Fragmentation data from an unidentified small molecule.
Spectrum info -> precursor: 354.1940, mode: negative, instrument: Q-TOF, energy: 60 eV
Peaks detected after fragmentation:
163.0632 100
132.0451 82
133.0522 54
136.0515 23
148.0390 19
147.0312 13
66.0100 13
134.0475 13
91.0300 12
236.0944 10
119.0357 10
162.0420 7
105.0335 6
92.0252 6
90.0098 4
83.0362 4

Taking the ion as [M-H]-, the neutral mass is 354.1940 + 1.0073 = 355.2013 Da.
formula_candidates=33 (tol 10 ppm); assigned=C19H25N5O2; error=+1.3 ppm; rdbe=10
What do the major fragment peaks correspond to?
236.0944 C13H10N5-, loss of C6H14O2
163.0632 C7H7N4O-, loss of C12H17NO
147.0312 C6H3N4O-, loss of C13H21NO
133.0522 C6H5N4-, loss of C13H19NO2
119.0357 C5H3N4-, loss of C14H21NO2
Result: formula C19H25N5O2, SMILES CCC(C)(O)CN(Cc1ccccc1)c1cc(COC)nc2ncnn12
